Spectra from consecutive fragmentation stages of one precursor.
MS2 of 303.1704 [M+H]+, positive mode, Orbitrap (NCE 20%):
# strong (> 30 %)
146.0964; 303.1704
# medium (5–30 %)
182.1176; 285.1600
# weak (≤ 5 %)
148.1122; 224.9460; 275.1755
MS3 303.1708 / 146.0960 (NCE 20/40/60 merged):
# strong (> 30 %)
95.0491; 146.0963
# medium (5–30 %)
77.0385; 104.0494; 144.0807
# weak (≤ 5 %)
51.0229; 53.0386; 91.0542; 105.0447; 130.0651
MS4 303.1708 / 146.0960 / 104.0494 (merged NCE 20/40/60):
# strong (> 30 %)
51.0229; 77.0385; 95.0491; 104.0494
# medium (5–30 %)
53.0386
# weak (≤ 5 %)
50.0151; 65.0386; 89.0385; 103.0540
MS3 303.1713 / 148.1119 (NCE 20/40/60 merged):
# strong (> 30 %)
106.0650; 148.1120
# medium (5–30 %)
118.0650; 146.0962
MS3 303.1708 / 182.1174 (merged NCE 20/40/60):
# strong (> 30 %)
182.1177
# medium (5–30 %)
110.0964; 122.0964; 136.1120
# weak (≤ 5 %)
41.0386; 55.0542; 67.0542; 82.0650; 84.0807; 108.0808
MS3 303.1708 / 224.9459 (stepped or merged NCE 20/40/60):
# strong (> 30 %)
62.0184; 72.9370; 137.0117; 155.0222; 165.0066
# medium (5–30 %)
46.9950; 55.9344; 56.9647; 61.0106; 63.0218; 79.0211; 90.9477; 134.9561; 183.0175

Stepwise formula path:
C17H23N2O3+, minus C7H11NO3 gives C10H12N+, minus C3H6 gives C7H6N+
C17H23N2O3+, minus C7H9NO3 gives C10H14N+
C17H23N2O3+, minus C7H7NO gives C10H16NO2+
formula	C17H22N2O3
smiles	O=C(O)C1CCCN(C2CCCN(c3ccccc3)C2=O)C1
